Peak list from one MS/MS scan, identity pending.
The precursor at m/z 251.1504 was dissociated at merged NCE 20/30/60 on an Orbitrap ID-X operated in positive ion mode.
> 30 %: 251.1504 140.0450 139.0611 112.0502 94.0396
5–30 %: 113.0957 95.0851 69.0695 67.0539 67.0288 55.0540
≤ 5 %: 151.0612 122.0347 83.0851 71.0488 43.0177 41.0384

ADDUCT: [M+H]+
NEUTRAL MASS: 250.1430
PRECURSOR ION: C12H19N4O2+
FRAGMENTS: 139.0611 C5H7N4O+; 113.0957 C7H13O+; 95.0851 C7H11+; 94.0396 C4H4N3+; 55.0540 C4H7+
FORMULA: C12H18N4O2
RDBE: 6
GROUPS: amide; aniline nitrogen
NAME: 3-amino-N-(4-ethyloxan-4-yl)pyrazine-2-carboxamide
SMILES: CCC1(NC(=O)c2nccnc2N)CCOCC1
